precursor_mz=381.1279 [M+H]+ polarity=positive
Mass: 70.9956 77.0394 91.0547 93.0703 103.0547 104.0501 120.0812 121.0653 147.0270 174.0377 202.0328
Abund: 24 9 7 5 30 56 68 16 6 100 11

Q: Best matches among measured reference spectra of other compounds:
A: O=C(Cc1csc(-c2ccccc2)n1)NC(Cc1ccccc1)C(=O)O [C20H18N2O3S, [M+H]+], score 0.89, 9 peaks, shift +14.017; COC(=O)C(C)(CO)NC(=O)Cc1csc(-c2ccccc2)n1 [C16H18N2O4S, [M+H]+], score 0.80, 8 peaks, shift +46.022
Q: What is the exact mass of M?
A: 380.1195
Q: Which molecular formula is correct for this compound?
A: C21H20N2O3S
Q: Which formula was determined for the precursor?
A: C21H21N2O3S+
Q: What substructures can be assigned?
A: ester; amide; methoxy; benzene ring; thiazole
Q: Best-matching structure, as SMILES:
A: COC(=O)C(Cc1ccccc1)NC(=O)Cc1csc(-c2ccccc2)n1
Q: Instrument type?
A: Bruker timsTOF Pro 2
Q: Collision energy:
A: 60 eV
Q: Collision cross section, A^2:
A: 188.3
